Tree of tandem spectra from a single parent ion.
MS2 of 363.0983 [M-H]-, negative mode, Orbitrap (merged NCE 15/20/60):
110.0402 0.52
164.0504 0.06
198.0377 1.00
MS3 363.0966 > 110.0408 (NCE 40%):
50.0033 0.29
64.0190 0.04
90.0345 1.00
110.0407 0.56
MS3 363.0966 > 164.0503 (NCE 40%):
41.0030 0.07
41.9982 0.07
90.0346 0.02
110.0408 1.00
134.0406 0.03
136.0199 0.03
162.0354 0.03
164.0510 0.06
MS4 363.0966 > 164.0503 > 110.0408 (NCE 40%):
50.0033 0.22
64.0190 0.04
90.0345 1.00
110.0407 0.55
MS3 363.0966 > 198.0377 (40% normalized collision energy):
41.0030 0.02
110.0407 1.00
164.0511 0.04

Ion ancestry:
C18H17F2N2O2S- -(C12H12FNO2S)-> C6H5FN-
{"formula": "C18H18F2N2O2S", "smiles": "O=C(CCSCCC(=O)Nc1cccc(F)c1)Nc1cccc(F)c1", "name": "3-{[3-(3-fluoroanilino)-3-oxopropyl]sulfanyl}-N-(3-fluorophenyl)propanamide"}
